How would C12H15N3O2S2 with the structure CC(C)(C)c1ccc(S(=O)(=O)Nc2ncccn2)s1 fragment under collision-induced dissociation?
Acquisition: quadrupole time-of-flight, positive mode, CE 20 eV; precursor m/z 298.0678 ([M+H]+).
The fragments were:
30-100%: 158.0028 [C4H4N3O2S+] 298.0683 [C12H16N3O2S2+] | 5-30%: 178.0439 203.0202 [C8H11O2S2+] 234.1066 | 0-5%: 127.0573 [C7H11S+] 159.9985 242.0046 [C8H8N3O2S2+]
